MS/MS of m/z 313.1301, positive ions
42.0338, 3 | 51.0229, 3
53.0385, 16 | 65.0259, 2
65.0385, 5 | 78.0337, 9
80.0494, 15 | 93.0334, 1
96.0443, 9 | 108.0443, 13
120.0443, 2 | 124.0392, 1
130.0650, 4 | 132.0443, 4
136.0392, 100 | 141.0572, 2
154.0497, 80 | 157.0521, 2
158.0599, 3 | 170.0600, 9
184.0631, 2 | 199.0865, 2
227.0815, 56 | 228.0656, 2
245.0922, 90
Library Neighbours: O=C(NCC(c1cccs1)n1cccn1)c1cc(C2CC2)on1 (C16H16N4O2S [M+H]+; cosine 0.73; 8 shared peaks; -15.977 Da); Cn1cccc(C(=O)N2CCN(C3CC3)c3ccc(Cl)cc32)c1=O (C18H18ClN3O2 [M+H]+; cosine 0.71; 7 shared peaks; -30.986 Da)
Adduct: [M+H]+
Candidate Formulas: C16H16N4O3 (+1.9 ppm), C12H21FO8 (+2.5 ppm), C14H21N2O4P (-3.4 ppm), C13H20ClF3N2O (+3.8 ppm), C12H24O7S (-4.6 ppm); 20 CHNOPSFCl formulas within 5 ppm
Formula: C16H16N4O3
Rdbe: 11
Smiles: Cn1cccc(C(=O)NCC(c2ccco2)n2cccn2)c1=O
Instrument: Orbitrap ID-X, MSn scans merged into one pseudo-MS2
Collision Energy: merged NCE 15/20/40/60
